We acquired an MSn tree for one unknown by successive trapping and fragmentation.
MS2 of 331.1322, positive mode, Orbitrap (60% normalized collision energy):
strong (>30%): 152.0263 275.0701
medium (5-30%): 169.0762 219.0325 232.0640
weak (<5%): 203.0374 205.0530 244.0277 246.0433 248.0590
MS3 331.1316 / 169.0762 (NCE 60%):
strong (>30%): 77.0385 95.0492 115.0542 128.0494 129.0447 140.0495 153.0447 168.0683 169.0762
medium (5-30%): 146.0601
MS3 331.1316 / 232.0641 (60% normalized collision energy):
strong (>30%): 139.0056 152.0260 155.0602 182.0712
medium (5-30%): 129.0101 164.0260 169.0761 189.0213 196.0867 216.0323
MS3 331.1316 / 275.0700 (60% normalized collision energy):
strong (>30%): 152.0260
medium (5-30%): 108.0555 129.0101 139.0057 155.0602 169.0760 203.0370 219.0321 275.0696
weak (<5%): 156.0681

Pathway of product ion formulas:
C17H20ClN4O+, minus C4H8 gives C13H12ClN4O+
Question: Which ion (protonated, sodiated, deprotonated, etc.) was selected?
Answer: [M+H]+
Question: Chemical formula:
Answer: C17H19ClN4O
Question: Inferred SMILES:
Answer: CCCCOc1nnc(C)c2c(C)n(-c3ccccc3Cl)nc12
